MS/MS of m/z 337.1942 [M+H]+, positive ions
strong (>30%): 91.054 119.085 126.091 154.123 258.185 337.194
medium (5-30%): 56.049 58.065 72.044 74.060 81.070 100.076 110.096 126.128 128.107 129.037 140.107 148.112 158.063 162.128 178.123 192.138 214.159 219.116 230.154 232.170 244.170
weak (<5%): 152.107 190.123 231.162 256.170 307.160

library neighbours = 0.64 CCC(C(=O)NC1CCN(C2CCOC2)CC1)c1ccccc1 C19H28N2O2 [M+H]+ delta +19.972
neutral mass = 336.1871
candidate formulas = C18H28N2O2S (-0.7 ppm), C26H24 (-2.6 ppm), C13H23F3N6O (-4.8 ppm); 15 CHNOPSFCl formulas within 5 ppm
formula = C18H28N2O2S
diagnostic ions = 91.054 = benzyl/tropylium
smiles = CN=S1(=O)CCC2(CC1)CN(CC(C)c1ccccc1)CCO2
instrument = Orbitrap ID-X
collision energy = NCE 30
